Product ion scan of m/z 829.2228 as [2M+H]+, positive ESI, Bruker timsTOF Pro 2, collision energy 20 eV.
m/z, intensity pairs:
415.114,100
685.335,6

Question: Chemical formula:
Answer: C21H22N2O3S2
